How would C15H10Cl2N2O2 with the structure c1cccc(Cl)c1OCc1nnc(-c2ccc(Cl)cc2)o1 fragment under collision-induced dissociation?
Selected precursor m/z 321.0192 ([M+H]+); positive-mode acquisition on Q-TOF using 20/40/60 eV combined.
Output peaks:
321.0196	14	C15H11Cl2N2O2+
194.0244	48
193.0170	44	C9H6ClN2O+
159.0558	2	C9H7N2O+
152.0142	20
151.0186	3
138.9950	100	C7H4ClO+
137.0158	58
125.0033	12
110.9999	39	C6H4Cl+
102.0466	15
101.0391	11
90.0340	3
75.0233	6	C6H3+
Collision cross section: 171.8
